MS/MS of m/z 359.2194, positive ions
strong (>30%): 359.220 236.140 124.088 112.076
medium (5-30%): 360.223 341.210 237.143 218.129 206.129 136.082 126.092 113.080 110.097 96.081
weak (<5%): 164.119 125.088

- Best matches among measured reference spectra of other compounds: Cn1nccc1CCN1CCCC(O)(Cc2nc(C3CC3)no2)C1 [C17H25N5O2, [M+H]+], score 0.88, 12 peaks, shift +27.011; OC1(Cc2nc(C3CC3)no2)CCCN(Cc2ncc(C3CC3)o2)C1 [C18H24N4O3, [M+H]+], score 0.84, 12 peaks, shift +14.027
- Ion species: [M+H]+
- Mass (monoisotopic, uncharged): 358.2117
- State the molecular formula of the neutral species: C18H26N6O2
- Which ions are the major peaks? 236.140 C12H18N3O2+, 124.088 C6H10N3+, 112.076 C6H10NO+, 110.097 C7H12N+, 96.081 C6H10N+
- Present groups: alcohol; tertiary amine; piperidine
- SMILES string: OC1(Cc2nc(C3CC3)no2)CCCN(Cc2nnc3n2CCCC3)C1
- Which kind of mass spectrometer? Bruker timsTOF Pro 2
- Which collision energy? stepped 20/40/60 eV
- Collision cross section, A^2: 185.8
